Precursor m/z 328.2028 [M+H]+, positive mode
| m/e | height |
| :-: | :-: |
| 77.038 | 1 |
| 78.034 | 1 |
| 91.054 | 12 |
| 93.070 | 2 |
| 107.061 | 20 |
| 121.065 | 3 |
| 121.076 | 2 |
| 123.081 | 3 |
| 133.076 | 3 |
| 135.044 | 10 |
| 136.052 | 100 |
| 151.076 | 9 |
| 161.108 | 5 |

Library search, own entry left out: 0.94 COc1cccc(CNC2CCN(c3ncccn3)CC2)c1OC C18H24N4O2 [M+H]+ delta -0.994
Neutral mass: 327.1947
Molecular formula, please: C19H25N3O2
Note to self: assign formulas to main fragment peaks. 161.108 C10H13N2+, 151.076 C9H11O2+, 135.044 C8H7O2+, 133.076 C8H9N2+, 107.061 C6H7N2+, 91.054 C7H7+
Can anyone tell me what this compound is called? N-[(2,3-dimethoxyphenyl)methyl]-1-(pyridin-2-yl)piperidin-4-amine
SMILES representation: COc1cccc(CNC2CCN(c3ccccn3)CC2)c1OC
Instrument: Bruker timsTOF Pro 2
CE: 40 eV
CCS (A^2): 174.6
